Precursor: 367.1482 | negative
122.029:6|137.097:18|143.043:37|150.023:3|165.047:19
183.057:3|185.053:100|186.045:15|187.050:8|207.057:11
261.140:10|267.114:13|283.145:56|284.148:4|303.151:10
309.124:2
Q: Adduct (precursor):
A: [M-H]-
Q: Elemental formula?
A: C18H22F2N2O4
Q: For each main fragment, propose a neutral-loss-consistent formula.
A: 303.151 C17H20FN2O2-, 283.145 C17H19N2O2-, 267.114 C16H15N2O2-, 187.050 C10H7N2O2-, 185.053 C8H7F2N2O-, 165.047 C8H6FN2O-, 143.043 C6H5F2N2-, 137.097 C9H13O-
Q: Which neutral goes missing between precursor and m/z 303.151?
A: CHFO2
Q: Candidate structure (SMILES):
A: O=C(CC1(CC(=O)O)CCCCC1)Nc1cc(NC(C)=O)c(F)cc1F
Q: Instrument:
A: Bruker timsTOF Pro 2
Q: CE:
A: 40 eV
Q: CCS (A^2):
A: 187.0
